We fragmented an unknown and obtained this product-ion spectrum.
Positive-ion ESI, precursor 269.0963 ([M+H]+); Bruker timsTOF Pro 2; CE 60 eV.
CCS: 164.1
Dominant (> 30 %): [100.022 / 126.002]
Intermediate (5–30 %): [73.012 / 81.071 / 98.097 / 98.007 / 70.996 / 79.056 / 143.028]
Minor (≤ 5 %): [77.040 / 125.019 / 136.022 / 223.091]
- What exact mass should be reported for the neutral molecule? 268.0882
- What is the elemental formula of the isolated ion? C12H17N2O3S+
- Exercise: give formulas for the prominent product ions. 126.002 C5H4NOS+; 100.022 C4H6NS+; 81.071 C6H9+
- Formula: C12H16N2O3S
- DBE: 6
- SMILES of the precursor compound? Cc1ncsc1C(=O)NC1(C(=O)O)CCCCC1
